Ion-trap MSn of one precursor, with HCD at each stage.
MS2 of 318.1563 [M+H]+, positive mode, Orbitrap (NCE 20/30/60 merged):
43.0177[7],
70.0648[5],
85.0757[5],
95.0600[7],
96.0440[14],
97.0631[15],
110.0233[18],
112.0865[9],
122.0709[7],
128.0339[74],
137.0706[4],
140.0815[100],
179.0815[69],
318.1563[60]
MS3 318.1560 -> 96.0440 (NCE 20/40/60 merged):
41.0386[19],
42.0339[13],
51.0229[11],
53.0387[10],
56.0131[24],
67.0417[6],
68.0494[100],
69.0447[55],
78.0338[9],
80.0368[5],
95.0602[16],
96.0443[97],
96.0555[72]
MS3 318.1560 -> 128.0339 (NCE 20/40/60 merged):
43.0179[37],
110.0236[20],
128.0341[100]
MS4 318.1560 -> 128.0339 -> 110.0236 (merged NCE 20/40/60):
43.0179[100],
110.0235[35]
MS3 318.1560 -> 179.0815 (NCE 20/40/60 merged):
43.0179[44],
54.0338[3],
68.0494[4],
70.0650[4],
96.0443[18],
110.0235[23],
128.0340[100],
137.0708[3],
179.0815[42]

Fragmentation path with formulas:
C15H20N5O3+ -(C10H14N4O2)-> C5H6NO+
C15H20N5O3+ -(C6H9N3O)-> C9H11N2O2+
Q: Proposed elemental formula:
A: C15H19N5O3
Q: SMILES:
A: Cc1cc(C(=O)N2CCC(Oc3cncc(N(C)C)n3)C2)no1
